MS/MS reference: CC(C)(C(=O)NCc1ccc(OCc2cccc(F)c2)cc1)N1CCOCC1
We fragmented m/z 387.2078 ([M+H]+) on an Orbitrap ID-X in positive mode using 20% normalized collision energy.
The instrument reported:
- ++ 5-30%: 109.0448 116.1070 215.0869
- +++ >30%: 128.1069 387.2078
